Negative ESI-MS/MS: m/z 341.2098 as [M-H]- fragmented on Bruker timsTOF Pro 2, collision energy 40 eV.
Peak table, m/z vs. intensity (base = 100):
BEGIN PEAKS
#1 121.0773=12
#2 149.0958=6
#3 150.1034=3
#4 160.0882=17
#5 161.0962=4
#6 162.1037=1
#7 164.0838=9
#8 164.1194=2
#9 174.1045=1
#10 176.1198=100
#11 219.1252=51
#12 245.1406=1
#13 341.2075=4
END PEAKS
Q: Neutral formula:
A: C18H26N6O
Q: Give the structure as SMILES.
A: CCc1nnc(C)cc1C(=O)N1CCCCC1c1n[nH]c(C(C)C)n1
